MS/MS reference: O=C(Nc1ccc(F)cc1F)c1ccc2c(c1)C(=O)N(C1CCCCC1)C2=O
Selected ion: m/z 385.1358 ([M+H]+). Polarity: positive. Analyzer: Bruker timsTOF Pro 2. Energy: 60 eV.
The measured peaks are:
strong (>30%): 103.018 146.024 174.019
medium (5-30%): 75.023 128.031
weak (<5%): 74.015 101.019 129.022 130.028 206.042 285.046
CCS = 199.5
